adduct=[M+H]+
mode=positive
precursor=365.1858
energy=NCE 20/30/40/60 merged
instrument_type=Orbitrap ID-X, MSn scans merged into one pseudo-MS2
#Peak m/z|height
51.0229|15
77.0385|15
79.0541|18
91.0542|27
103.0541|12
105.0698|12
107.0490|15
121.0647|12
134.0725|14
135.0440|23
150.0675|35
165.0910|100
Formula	C22H24N2O3
Smiles	COc1ccc(CCn2c(C)nc(=O)c(-c3ccccc3)c2C)cc1OC
